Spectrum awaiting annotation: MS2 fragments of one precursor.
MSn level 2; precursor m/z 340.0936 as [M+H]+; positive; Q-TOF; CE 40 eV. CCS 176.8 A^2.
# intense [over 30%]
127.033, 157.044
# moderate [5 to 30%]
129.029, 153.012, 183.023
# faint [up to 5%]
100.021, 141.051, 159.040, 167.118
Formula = C15H15F2N3O2S
Smiles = O=C(NCCc1cc(F)ccc1F)Nc1nc2c(s1)COCC2
